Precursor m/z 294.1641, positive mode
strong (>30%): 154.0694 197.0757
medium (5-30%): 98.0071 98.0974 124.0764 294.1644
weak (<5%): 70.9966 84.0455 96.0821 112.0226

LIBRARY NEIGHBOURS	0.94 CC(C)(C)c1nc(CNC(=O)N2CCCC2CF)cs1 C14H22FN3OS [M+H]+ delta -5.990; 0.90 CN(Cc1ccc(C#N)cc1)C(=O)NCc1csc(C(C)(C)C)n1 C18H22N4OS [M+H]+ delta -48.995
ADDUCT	[M+H]+
FORMULA	C15H23N3OS
FRAGMENTS	197.0757 C9H13N2OS+; 154.0694 C8H12NS+; 124.0764 C7H10NO+; 98.0974 C6H12N+; 98.0071 C4H4NS+
SMILES	C=CCN(CC=C)C(=O)NCc1csc(C(C)(C)C)n1
INSTRUMENT	Bruker timsTOF Pro 2
COLLISION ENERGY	stepped 20/40/60 eV
CCS	170.0
